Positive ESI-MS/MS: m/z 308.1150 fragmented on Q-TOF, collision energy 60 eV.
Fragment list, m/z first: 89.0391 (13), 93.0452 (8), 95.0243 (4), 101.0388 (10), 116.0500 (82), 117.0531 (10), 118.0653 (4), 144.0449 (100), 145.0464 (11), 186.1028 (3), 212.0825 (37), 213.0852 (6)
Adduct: [M+H]+
Neutral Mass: 307.1069
Formula: C16H13N5O2
Groups: amide, benzene ring, pyrimidine
Smiles: Cc1nccc(-c2cccc(NC(=O)c3ccc(=O)[nH]n3)c2)n1
Name: N-[3-(2-methylpyrimidin-4-yl)phenyl]-6-oxo-1,6-dihydropyridazine-3-carboxamide
